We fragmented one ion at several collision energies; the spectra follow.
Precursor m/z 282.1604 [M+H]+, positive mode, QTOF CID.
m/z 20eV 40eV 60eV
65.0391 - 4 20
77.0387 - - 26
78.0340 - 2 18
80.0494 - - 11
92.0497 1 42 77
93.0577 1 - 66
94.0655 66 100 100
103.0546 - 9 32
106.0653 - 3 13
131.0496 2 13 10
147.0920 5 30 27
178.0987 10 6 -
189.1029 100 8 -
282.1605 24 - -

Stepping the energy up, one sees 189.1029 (C11H13N2O+) lose its lead to 94.0655 (C6H8N+).
MolecularFormula: C17H19N3O. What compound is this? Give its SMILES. O=C1CC(c2ccccc2)N(Cc2cccnc2)CCN1.
